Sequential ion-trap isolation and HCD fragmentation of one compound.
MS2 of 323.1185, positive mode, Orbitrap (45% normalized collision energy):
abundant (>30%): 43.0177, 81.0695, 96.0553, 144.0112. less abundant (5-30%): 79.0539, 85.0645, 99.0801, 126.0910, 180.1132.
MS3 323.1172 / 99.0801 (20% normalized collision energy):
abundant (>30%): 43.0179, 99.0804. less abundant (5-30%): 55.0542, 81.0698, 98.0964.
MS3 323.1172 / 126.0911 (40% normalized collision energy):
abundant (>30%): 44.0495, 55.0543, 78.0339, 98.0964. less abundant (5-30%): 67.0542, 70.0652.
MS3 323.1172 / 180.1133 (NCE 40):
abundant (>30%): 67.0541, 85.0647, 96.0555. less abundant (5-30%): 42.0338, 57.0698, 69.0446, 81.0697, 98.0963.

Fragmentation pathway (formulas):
C14H19N4O3S+, minus C8H8N4O2S gives C6H11O+
C14H19N4O3S+, minus C5H5NO2S gives C9H14N3O+
{"adduct": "[M+H]+", "formula": "C14H18N4O3S", "smiles": "c1ccc(S(=O)(=O)Nc2cnn(CC3CCCCO3)c2)cn1"}
